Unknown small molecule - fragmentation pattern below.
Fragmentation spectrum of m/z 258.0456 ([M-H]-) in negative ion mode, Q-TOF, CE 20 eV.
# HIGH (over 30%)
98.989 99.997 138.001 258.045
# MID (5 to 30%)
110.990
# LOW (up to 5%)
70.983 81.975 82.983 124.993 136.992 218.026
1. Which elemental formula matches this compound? C11H9N5OS
2. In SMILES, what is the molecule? c1ccc(-c2nnc(CSc3nnc[nH]3)o2)cc1
